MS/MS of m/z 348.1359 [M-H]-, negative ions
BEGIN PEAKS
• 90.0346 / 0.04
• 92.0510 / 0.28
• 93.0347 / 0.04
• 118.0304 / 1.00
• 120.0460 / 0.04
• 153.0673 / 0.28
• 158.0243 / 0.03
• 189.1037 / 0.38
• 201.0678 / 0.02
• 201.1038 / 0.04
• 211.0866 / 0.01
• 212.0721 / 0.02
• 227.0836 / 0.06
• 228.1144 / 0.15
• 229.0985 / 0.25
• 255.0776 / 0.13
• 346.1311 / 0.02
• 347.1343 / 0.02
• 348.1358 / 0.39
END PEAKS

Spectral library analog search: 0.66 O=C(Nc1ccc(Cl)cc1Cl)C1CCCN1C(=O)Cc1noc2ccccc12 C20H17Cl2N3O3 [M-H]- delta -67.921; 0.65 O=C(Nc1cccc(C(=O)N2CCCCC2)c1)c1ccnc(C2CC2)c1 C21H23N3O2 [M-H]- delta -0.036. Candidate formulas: C20H19N3O3 (+1.5 ppm), C17H23ClF3NO (+3.3 ppm), C14H24ClN3O5 (+7.8 ppm); 65 CHNOPSFCl formulas within 10 ppm. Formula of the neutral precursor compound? C20H19N3O3. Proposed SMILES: O=C(Nc1ccccc1)C1CCCN1C(=O)Cc1noc2ccccc12. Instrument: Bruker timsTOF Pro 2. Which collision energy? 20/40/60 eV combined. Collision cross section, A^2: 183.1.
